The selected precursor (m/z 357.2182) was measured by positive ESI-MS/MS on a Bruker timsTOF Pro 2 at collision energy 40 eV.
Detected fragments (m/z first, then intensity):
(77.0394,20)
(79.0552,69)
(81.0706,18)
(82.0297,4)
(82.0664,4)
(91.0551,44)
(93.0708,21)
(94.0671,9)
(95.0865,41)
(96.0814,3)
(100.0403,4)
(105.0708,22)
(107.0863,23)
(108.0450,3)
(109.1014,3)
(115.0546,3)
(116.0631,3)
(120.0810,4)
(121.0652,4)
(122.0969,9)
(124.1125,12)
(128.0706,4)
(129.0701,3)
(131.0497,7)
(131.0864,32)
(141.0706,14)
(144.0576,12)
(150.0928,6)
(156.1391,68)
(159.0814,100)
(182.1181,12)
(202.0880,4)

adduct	[M+H]+
formula	C21H28N2O3
smiles	COCC1(C2CCC2)CN(C(=O)NCCc2c(C)oc3ccccc23)C1
name	3-cyclobutyl-3-(methoxymethyl)-N-[2-(2-methyl-1-benzofuran-3-yl)ethyl]azetidine-1-carboxamide
